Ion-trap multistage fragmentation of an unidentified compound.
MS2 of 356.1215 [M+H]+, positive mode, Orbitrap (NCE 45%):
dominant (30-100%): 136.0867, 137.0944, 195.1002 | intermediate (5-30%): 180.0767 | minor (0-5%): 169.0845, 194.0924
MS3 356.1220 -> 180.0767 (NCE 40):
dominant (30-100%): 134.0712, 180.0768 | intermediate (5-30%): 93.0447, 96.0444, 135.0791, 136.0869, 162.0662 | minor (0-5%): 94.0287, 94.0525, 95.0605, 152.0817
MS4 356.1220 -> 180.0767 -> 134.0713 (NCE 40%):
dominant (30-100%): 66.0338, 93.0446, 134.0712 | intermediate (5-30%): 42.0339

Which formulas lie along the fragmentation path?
C16H17F3N3O3+ -(C8H7F3O)-> C8H10N3O2+ -(CH2O2)-> C7H8N3+
Question: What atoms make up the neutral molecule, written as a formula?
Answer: C16H16F3N3O3
Question: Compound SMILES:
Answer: O=C(OC)C1CCc2nnc(COc3cccc(C(F)(F)F)c3)n2C1
